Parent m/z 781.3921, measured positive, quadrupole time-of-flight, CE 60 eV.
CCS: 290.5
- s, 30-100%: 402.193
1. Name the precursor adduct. [2M+Na]+
2. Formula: C21H25N5O2
